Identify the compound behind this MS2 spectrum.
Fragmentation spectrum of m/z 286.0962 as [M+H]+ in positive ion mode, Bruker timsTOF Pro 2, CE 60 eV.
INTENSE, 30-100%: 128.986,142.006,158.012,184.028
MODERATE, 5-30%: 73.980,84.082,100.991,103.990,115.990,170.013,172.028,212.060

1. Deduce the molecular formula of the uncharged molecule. C12H16ClN3O3
2. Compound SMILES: CCOc1nc(N2CCCC(C(=O)O)C2)ncc1Cl
